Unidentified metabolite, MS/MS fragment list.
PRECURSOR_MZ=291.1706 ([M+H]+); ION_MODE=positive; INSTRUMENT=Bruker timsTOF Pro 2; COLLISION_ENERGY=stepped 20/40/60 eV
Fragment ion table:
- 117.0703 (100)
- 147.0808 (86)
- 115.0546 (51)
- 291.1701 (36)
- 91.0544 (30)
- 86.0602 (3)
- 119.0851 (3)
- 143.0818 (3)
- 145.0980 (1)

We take [M+H]+, so the intact neutral weighs 291.1706 - 1.0073 = 290.1633 Da.
Within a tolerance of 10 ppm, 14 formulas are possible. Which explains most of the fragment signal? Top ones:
C16H22N2O3 +1.0 ppm, 100%
C10H23N6O2P +4.5 ppm, 15%
C9H19FN8O2 +6.3 ppm, 46%
C14H19FN6 -7.6 ppm, 66%
The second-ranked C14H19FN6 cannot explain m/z 143.0818, whereas C16H22N2O3 assigns it as C6H11N2O2+.
Fragment-based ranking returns C16H22N2O3; error = +1.0 ppm, RDBE = 7.
Assign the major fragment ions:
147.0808 C10H11O+, loss of C6H12N2O2
117.0703 C9H9+, loss of C7H14N2O3
115.0546 C9H7+, loss of C7H16N2O3
91.0544 C7H7+, loss of C9H16N2O3; benzyl/tropylium
86.0602 C4H8NO+, loss of C12H15NO2
For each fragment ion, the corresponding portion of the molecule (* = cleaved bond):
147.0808 *Cc1cccc2c1CCOC2
Which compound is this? 4-[(3,4-dihydro-1H-2-benzopyran-5-yl)methyl]-N-methylmorpholine-2-carboxamide, C16H22N2O3, SMILES CNC(=O)C1CN(Cc2cccc3c2CCOC3)CCO1.
